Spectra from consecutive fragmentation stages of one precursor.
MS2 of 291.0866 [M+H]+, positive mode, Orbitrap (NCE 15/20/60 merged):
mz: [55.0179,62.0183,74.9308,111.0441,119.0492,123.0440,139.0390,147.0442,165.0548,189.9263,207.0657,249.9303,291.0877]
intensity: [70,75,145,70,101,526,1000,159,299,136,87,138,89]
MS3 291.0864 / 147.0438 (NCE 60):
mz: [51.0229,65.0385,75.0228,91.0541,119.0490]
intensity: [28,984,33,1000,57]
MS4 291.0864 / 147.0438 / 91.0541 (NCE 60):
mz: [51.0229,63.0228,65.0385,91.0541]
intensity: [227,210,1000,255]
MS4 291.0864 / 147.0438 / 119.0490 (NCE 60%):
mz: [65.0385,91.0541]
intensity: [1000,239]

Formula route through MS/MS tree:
C15H15O6+, minus C6H8O4 gives C9H7O2+, minus C2O2 gives C7H7+
C15H15O6+, minus C6H8O4 gives C9H7O2+, minus CO gives C8H7O+
1. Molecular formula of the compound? C15H14O6
2. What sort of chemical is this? Flavans
3. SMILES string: Oc1cc(O)c2c(c1)OC(c1ccc(O)c(O)c1)C(O)C2
